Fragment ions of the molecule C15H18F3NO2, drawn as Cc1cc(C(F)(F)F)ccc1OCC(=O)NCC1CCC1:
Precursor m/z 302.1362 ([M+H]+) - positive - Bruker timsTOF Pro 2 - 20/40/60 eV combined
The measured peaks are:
109.0457 = 28; 112.0766 = 4; 119.0300 = 4; 126.0923 = 3; 127.0997 = 3; 139.0363 = 4; 141.0518 = 7; 159.0425 = 66; 161.0581 = 6; 189.0531 = 100; 234.0744 = 19; 302.1364 = 54
Ion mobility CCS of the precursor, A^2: 175.8
